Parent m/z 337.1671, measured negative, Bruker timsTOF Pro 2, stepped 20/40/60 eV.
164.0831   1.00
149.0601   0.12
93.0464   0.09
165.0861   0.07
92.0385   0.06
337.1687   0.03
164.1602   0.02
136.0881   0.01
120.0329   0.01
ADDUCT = [M-H-H2O]-
FORMULA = C19H24N4O3
GROUPS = amide; tertiary amine; benzene ring; piperidine; pyrazole
SMILES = CN1CCCC(CNC(=O)c2cccc3c2OCO3)C1c1ccnn1C
